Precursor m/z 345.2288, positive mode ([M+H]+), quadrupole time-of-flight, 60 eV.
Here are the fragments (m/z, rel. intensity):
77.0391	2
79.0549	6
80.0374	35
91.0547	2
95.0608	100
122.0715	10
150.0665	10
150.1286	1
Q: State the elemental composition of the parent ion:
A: C19H29N4O2+
Q: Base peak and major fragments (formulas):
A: 150.0665 C7H8N3O+, 122.0715 C6H8N3+, 80.0374 C4H4N2+, 79.0549 C6H7+
Q: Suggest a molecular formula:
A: C19H28N4O2
Q: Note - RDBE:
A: 8
Q: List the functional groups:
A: amide, aniline nitrogen, morpholine
Q: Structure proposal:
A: CN(C)c1cnc(C(=O)N2CC(C)(C)OC3(CC4CCC3C4)C2)cn1
